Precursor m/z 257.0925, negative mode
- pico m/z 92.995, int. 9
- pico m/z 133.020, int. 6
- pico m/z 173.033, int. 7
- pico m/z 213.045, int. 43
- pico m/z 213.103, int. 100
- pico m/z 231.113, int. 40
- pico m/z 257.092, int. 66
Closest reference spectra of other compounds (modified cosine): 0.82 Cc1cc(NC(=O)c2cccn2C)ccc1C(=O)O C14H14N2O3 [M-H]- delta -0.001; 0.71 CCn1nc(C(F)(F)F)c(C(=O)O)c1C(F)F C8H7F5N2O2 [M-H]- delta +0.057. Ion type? [M-H]-. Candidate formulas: C10H18F3O2P (+0.5 ppm), C8H15N6O2P (+1.4 ppm), C14H14N2O3 (-2.6 ppm), C7H11FN8O2 (+3.4 ppm), C14H17ClF2 (+4.2 ppm); 10 CHNOPSFCl formulas within 5 ppm. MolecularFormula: C14H14N2O3. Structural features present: carboxylic acid; benzene ring; pyrimidine. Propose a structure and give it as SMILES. O=C(O)c1ccc2c(=O)n3c(nc2c1)CCCCC3. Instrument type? Orbitrap ID-X. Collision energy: NCE 20/30/60 merged.
